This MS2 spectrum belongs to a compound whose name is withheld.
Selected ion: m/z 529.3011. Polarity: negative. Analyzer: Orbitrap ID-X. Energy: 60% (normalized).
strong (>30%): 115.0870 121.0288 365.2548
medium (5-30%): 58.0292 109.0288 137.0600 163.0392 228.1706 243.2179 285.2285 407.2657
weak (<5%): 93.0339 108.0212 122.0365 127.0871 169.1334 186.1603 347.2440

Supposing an [M-H]- ion, M works out to 529.3011 + 1.0073 = 530.3084 Da.
Of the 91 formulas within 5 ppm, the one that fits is C28H42N4O6 (-3.9 ppm, RDBE 10).
My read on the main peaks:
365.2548 C19H33N4O3-, loss of C9H8O3
243.2179 C12H27N4O-, loss of C16H14O5
121.0288 C7H5O2-, loss of C21H36N4O4
115.0870 C5H11N2O-, loss of C23H30N2O5
58.0292 C2H4NO-, loss of C26H37N3O5
From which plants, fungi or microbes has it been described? Solanum tuberosum, Lycium chinense
Identity: Kukoamine B, C28H42N4O6, structure NCCCN(CCCCNCCCNC(=O)CCc1ccc(O)c(O)c1)C(=O)CCc1ccc(O)c(O)c1.
